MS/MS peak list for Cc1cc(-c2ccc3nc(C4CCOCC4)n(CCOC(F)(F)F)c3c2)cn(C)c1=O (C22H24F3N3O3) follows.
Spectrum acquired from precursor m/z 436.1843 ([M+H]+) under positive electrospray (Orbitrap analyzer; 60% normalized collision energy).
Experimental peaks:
55.0540 22 C4H7+
253.1209 29
266.1291 65 C16H16N3O+
278.1292 36 C17H16N3O+
279.1371 100
290.1291 27 C18H16N3O+
292.1447 19 C18H18N3O+
304.1445 25 C19H18N3O+
305.1522 21
306.1605 54 C19H20N3O+
378.1428 21 C19H19F3N3O2+
436.1844 29 C22H25F3N3O3+
